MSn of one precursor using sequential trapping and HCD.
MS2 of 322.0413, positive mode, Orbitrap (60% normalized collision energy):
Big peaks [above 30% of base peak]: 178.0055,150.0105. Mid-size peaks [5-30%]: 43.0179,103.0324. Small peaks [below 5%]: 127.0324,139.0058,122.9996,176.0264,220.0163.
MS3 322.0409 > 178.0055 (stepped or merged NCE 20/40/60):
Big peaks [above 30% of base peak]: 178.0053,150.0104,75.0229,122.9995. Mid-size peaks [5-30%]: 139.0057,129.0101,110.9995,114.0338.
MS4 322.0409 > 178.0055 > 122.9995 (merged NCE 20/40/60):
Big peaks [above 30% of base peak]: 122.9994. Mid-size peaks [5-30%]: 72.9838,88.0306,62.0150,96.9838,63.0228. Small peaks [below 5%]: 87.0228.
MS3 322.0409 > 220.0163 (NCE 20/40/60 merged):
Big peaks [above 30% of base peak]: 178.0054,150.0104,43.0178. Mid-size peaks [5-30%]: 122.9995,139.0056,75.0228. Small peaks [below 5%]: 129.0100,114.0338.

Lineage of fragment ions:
C14H13ClN3O2S+ -(C5H8N2OS)-> C9H5ClNO+ -(C2HNO)-> C7H4Cl+
C14H13ClN3O2S+ -(C3H6N2S)-> C11H7ClNO2+
- So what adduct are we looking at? [M+H]+
- Formula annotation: C14H12ClN3O2S
- Give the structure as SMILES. Cc1onc(-c2ccccc2Cl)c1C(=O)NC1=NCCS1
